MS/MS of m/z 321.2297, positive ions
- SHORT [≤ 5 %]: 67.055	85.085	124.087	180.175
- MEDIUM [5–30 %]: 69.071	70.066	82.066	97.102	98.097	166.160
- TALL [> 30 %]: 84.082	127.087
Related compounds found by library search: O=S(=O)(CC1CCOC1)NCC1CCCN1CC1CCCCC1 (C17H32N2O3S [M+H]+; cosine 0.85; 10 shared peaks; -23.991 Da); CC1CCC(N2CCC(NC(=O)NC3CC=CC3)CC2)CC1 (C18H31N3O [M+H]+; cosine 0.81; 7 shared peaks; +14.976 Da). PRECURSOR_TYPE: [M+H]+. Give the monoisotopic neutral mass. 320.2212. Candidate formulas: C16H33ClN2O2 (-2.0 ppm), C17H28N4O2 (+3.7 ppm), C22H28N2 (-8.8 ppm); 12 CHNOPSFCl formulas within 10 ppm. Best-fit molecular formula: C17H28N4O2. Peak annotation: 127.087 C6H11N2O+; 84.082 C5H10N+; 70.066 C4H8N+. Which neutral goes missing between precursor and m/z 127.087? C11H18N2O. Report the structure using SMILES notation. CCc1nc(C(=O)NCC2CCCN2CC2CCCCC2)no1. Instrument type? Bruker timsTOF Pro 2. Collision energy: 60 eV. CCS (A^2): 183.5.
